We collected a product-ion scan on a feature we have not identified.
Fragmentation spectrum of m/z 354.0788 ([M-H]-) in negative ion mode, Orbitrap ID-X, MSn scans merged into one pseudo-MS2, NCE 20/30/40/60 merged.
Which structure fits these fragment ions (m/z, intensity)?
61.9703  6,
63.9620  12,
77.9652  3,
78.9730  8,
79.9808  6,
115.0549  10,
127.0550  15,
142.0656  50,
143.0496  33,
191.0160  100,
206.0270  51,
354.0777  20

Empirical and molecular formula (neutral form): C19H17NO4S. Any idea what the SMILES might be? O=S(=O)(NC(Cc1ccccc1)C(=O)O)c1ccc2ccccc2c1.
